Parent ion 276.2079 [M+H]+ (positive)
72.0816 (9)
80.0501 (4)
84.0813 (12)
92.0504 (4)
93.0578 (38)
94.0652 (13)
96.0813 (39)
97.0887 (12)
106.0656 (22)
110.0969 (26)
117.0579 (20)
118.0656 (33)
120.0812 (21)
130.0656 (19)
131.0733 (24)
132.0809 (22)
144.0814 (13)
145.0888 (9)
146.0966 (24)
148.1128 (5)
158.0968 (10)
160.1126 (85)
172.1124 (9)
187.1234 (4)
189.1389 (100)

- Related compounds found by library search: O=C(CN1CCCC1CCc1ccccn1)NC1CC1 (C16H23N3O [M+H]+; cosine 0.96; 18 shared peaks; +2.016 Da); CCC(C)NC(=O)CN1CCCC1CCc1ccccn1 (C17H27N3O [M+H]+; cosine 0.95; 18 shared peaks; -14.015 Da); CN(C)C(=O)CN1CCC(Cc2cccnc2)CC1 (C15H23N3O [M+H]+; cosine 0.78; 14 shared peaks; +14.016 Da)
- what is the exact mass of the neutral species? 275.1998
- Formula: C16H25N3O
- Please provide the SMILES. CCCNC(=O)CN1CCCC1CCc1ccccn1
- Instrument: Bruker timsTOF Pro 2
- CE: 40 eV
- Collision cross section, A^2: 167.3
